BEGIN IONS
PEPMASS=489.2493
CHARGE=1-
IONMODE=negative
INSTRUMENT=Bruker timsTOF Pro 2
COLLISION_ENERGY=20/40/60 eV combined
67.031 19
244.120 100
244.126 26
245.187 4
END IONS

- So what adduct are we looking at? [2M-H]-
- MONOISOTOPIC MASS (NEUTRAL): 245.1277
- Which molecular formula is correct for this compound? C12H15N5O
- Calculated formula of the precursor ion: C24H29N10O2-
- Which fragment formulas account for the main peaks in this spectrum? 244.120 C12H14N5O-; 67.031 C3H3N2-
- Structural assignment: c1(C(=O)NCC2CCc3nccn3C2)cc[nH]n1
- Best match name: N-({5H,6H,7H,8H-imidazo[1,2-a]pyridin-6-yl}methyl)-1H-pyrazole-3-carboxamide
